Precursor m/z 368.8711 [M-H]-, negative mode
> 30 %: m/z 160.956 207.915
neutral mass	369.8792
formula	C12H6Cl4O3S
fragments	207.915 C6H2Cl2O2S-, 160.956 C6H3Cl2O-
class	Benzenoids > Benzene and substituted derivatives > Phenyl sulfoxides
smiles	Oc1c(Cl)cc(Cl)cc1[S+]([O-])c1cc(Cl)cc(Cl)c1O
name	Bithionoloxide
instrument	Orbitrap ID-X
collision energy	NCE 30
